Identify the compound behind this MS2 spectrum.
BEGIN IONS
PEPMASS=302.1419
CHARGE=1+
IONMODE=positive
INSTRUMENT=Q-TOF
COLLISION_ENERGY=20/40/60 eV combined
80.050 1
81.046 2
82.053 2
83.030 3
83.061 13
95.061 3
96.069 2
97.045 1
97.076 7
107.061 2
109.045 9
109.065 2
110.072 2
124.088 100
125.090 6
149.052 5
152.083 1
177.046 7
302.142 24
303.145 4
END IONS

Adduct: [M+H]+
Formula: C15H16FN5O
Smiles: Cc1ccc(-c2noc(C(C)Nc3cnn(C)c3)n2)cc1F
